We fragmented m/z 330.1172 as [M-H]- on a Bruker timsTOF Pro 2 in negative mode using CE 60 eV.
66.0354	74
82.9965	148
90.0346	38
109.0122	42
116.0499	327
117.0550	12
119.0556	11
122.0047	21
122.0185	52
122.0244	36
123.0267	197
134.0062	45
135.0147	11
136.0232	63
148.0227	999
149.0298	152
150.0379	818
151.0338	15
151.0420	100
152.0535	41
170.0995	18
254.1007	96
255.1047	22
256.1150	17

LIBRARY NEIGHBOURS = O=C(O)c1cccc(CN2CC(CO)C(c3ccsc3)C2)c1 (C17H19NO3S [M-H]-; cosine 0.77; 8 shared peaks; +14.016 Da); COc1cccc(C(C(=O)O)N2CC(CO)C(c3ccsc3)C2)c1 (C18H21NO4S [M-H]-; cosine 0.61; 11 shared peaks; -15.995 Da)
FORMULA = C18H21NO3S
PRECURSOR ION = C18H20NO3S-
FRAGMENTS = 254.1007 C16H16NS-; 150.0379 C8H8NS-; 148.0227 C8H6NS-; 136.0232 C7H6NS-; 123.0267 C7H7S-; 116.0499 C8H6N-; 82.9965 C4H3S-; 66.0354 C4H4N-
SMILES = Cc1ccccc1C(C(=O)O)N1CC(CO)C(c2ccsc2)C1
NAME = 2-[(3S,4R)-3-(hydroxymethyl)-4-(thiophen-3-yl)pyrrolidin-1-yl]-2-(2-methylphenyl)acetic acid
